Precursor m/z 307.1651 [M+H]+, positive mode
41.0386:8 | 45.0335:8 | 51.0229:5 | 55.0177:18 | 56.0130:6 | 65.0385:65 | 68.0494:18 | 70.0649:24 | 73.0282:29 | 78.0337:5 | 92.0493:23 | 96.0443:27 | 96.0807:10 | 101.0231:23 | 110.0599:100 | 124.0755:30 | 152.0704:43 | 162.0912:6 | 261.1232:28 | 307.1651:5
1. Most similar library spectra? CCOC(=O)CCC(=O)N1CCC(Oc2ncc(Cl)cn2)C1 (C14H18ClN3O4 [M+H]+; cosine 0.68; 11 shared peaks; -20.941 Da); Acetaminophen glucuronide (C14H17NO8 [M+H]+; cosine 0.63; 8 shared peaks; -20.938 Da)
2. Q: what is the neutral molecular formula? C16H22N2O4
3. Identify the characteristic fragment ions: 70.0649 = pyrrolinium (proline/pyrrolidine immonium)
4. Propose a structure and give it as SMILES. CCOC(=O)CCC(=O)N1CCC(Oc2ccc(C)cn2)C1
5. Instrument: Orbitrap ID-X, MSn scans merged into one pseudo-MS2
6. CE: stepped or merged NCE 20/30/40/60
